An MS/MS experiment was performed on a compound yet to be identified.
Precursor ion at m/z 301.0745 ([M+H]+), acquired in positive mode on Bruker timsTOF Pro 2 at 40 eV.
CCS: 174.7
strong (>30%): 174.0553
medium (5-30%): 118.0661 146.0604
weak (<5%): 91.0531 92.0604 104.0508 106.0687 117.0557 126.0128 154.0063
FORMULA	C16H13ClN2O2
SMILES	O=C1CCc2cc(C(=O)Nc3ccc(Cl)cc3)ccc2N1
